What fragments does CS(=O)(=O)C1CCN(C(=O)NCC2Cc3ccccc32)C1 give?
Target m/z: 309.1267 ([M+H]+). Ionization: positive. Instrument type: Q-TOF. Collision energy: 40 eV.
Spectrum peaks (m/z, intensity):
{68.051, 3} C4H6N+;{69.034, 3} C4H5O+;{70.066, 28} C4H8N+;{78.985, 3} CH3O2S+;{81.001, 13} CH5O2S+;{91.055, 8} C7H7+;{96.045, 8} C5H6NO+;{115.055, 21} C9H7+;{117.070, 25} C9H9+;{121.032, 11} C4H9O2S+;{133.032, 12} C5H9O2S+;{150.058, 100} C5H12NO2S+;{176.037, 17} C6H10NO3S+
Collision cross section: 166.6
